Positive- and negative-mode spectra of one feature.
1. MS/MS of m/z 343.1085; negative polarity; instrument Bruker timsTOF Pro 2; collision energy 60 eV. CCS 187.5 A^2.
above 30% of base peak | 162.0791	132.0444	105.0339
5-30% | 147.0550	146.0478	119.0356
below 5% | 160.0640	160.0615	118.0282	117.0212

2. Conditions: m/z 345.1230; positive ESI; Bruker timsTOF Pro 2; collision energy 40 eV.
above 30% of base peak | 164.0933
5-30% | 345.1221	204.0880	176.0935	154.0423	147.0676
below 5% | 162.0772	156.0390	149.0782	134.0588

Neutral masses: 344.1158 from 343.1085 as [M-H]-; 344.1157 from 345.1230 as [M+H]+.
Question: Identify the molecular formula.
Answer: C16H17ClN6O
Question: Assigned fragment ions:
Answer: from the [M+H]+ precursor, 204.0880 C9H10N5O+, 176.0935 C8H10N5+, 164.0933 C7H10N5+, 154.0423 C8H9ClN+
Question: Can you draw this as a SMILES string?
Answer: Cc1ccc(NC(=O)Cn2cnc3c(N(C)C)ncnc32)cc1Cl
